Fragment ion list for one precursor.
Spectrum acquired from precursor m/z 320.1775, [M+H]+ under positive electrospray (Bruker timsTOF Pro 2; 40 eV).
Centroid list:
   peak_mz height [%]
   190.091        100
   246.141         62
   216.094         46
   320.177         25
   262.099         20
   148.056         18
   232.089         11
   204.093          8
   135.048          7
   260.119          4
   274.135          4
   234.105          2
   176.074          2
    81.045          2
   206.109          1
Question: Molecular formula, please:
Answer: C17H22FN3O2
Question: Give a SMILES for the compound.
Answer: CCOC(CC)C(=O)NCc1ccc(-n2ccnc2C)c(F)c1
